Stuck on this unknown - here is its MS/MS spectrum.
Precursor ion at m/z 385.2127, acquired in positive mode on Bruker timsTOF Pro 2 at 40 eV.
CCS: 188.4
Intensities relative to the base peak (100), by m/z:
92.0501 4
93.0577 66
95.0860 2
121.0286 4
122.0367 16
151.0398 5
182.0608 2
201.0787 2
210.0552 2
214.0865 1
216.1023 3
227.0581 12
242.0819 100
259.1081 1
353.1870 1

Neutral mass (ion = [M+H]+): 385.2127 - 1.0073 = 384.2054 Da.
Within 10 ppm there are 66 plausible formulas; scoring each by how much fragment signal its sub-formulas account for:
C15H28N8O2S -0.4 ppm, 96%
C22H28N2O4 +1.3 ppm, 96%
C17H29ClN6O2 +3.6 ppm, 93%
Fragment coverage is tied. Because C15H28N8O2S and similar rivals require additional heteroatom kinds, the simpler C22H28N2O4 is chosen (+1.3 ppm; RDBE 10).
Major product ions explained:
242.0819 C14H12NO3+, loss of C8H17NO
151.0398 C8H7O3+, loss of C14H22N2O
122.0367 C7H6O2+, loss of C15H23N2O2
121.0286 C7H5O2+, loss of C15H24N2O2
93.0577 C6H7N+, loss of C16H22NO4
92.0501 C6H6N+, loss of C16H23NO4
Annotated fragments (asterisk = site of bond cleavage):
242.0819 *C(=O)c1ccc(OC)c(OCc2ccncc2)c1
151.0398 *Oc1cc(C(*)=O)ccc1OC
122.0367 *Oc1cc(*)ccc1OC
121.0286 *Oc1cc(*)ccc1OC
Annotation: COc1ccc(C(=O)NCC2(OC)CCCCC2)cc1OCc1ccncc1, C22H28N2O4
